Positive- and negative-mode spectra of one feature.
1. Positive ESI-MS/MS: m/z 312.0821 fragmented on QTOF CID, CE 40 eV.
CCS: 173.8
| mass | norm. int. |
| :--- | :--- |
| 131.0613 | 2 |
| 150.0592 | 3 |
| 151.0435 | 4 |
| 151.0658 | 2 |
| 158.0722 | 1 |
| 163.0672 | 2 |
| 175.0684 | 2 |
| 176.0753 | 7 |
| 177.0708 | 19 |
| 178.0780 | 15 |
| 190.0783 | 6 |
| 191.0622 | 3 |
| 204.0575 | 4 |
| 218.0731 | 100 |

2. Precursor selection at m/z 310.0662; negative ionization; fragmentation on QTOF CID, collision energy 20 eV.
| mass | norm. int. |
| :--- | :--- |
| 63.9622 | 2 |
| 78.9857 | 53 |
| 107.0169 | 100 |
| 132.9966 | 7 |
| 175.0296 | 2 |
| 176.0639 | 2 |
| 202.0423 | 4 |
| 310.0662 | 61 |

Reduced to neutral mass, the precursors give 311.0748 from 312.0821 as [M+H]+; 311.0735 from 310.0662 as [M-H]-.
Q: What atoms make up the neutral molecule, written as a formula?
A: C13H14FN3O3S
Q: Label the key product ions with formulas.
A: from the [M-H]- precursor, 202.0423 C10H5FN3O-, 132.9966 C4H5O3S-, 107.0169 C3H7O2S-, 78.9857 CH3O2S-
Q: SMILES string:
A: S(=O)(=O)(CC)CC(=O)Nc1ccc(-n2cccn2)c(F)c1
